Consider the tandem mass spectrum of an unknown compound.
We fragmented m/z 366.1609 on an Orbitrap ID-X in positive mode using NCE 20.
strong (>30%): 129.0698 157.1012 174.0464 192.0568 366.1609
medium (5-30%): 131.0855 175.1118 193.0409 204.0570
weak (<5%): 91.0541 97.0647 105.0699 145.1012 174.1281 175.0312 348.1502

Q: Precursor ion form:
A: [M+H]+
Q: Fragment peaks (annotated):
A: 204.0570 C10H7FN3O+, 192.0568 C9H7FN3O+, 174.0464 C9H5FN3+, 157.1012 C12H13+, 129.0698 C10H9+
Q: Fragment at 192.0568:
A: C9H7FN3O+
Q: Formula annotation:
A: C21H20FN3O2
Q: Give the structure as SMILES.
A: O=C(NCC1(c2ccccc2)CCOCC1)c1cc(F)cc2nccnc12
